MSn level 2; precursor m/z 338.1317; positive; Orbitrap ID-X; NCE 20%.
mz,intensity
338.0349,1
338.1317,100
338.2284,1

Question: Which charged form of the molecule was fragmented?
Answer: [M+H]+
Question: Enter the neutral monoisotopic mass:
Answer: 337.1249
Question: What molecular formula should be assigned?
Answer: C19H19N3OS
